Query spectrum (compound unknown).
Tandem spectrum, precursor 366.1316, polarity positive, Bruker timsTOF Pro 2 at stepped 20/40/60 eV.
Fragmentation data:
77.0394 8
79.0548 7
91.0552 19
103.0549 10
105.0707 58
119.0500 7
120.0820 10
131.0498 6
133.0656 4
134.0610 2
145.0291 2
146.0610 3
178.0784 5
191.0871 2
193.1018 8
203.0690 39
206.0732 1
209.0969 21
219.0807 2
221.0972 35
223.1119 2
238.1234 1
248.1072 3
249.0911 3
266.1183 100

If [M+H]+ is correct, the neutral compound is 366.1316 - 1.0073 = 365.1243 Da.
96 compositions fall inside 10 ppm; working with C19H18F3NO3 (+1.2 ppm; RDBE 10).
Annotated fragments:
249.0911 C17H13O2+, loss of C2H6F3NO
203.0690 C10H10F3O+, loss of C9H9NO2
77.0394 C3H6FO+, loss of C16H13F2NO2
Annotation: O=C(NCc1cccc(COCC(F)(F)F)c1)C1COc2ccccc21, C19H18F3NO3
